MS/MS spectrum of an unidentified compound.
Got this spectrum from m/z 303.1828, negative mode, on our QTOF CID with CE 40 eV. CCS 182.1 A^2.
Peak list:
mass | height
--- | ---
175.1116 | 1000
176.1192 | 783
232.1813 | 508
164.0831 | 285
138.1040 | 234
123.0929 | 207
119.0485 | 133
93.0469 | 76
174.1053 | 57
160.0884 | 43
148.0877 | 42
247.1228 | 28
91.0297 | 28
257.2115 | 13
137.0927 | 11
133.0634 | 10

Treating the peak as [M-H]- leaves a neutral of 303.1828 + 1.0073 = 304.1901 Da.
Only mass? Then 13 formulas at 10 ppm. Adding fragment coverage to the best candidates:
C16H24N4O2 +0.5 ppm, 99%
C14H29N2O3P -4.9 ppm, 66%
C9H21FN10O +5.6 ppm, 83%
C14H23F3N4 +8.5 ppm, 96%
C12H20N10 +9.3 ppm, 84%
The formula C16H24N4O2 best accounts for the observed fragments, at +0.5 ppm and RDBE 7.
Annotated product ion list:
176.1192 C10H14N3-, loss of C6H9NO2
164.0831 C8H10N3O-, loss of C8H13NO
148.0877 C8H10N3-, loss of C8H13NO2
138.1040 C7H12N3-, loss of C9H11NO2
123.0929 C7H11N2-, loss of C9H12N2O2
In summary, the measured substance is Cc1cnoc1C(=O)Nc1cc(C(C)(C)C)nn1C(C)(C)C, of composition C16H24N4O2.
